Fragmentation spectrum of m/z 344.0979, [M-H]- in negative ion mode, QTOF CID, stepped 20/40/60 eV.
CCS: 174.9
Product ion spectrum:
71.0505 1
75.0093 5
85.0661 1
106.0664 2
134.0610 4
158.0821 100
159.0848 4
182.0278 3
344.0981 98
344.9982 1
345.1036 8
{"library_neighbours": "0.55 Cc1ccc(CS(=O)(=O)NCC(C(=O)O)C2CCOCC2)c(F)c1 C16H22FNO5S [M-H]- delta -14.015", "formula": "C15H20FNO5S", "smiles": "C1CC(OCC(=O)O)CCN1S(=O)(=O)Cc1ccc(C)cc1F"}
